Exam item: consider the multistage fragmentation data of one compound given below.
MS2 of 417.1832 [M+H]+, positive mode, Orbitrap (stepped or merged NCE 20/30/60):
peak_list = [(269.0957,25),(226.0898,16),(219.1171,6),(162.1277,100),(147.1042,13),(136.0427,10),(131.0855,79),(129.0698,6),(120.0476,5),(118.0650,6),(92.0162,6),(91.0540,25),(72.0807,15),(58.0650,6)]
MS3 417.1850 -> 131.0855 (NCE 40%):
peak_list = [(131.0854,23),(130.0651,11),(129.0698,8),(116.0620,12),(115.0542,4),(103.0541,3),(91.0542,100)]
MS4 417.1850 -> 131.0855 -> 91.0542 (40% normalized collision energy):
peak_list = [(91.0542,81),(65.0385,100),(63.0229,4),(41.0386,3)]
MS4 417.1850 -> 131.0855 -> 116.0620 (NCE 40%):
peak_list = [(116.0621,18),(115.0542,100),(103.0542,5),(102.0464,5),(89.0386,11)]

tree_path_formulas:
C22H29N2O4S+ -(C12H18N2O4S)-> C10H11+ -(C3H4)-> C7H7+
C22H29N2O4S+ -(C12H18N2O4S)-> C10H11+ -(CH3)-> C9H8+
1. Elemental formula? C22H28N2O4S
2. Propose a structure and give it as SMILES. CCN(CC)S(=O)(=O)c1ccc(CNC(=O)C2(O)CCc3ccccc3C2)cc1
3. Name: N-{[4-(diethylsulfamoyl)phenyl]methyl}-2-hydroxy-1,2,3,4-tetrahydronaphthalene-2-carboxamide
